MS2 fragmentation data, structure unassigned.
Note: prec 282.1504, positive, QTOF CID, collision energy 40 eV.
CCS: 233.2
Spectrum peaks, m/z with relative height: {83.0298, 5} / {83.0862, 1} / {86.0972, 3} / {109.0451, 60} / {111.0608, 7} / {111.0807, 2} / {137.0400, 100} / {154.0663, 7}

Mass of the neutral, [M+H]+ basis: 282.1504 - 1.0073 = 281.1431 Da
16 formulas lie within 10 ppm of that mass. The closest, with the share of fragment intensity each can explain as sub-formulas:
C15H20FNO3 +1.4 ppm, 100%
C18H19NO2 +5.5 ppm, 61%
C8H17F2N7O2 +6.9 ppm, 10%
C13H17F2N5 -7.4 ppm, 42%
C18H19NO2 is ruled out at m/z 109.0451, a fragment that C15H20FNO3 explains as C7H6F+.
With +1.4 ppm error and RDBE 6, C15H20FNO3 fits the fragments better than the alternatives.
Working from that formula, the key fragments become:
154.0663 C8H9FNO+, loss of C7H12O2
137.0400 C8H6FO+, loss of C7H15NO2
111.0608 C7H8F+, loss of C8H13NO3
109.0451 C7H6F+, loss of C8H15NO3; fluorobenzyl
Annotated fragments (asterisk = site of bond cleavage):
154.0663 *NC(=O)c1ccc(F)cc1C
137.0400 *C(=O)c1ccc(F)cc1C
111.0608 *c1ccc(F)cc1C
109.0451 *c1ccc(F)cc1C
Everything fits CCC(CC)(CC(=O)O)NC(=O)c1ccc(F)cc1C, a C15H20FNO3 molecule.
